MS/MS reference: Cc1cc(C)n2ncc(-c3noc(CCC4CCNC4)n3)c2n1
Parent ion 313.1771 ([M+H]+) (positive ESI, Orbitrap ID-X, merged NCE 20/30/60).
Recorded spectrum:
Masse 313.1774 Int. 37 "C16H21N6O+", Masse 188.0931 Int. 42 "C9H10N5+", Masse 161.0821 Int. 9, Masse 141.1022 Int. 4, Masse 134.0711 Int. 16 "C7H8N3+", Masse 126.0912 Int. 53, Masse 125.0708 Int. 4 "C6H9N2O+", Masse 82.0649 Int. 100 "C5H8N+", Masse 80.0493 Int. 4, Masse 67.0415 Int. 3 "C4H5N+"
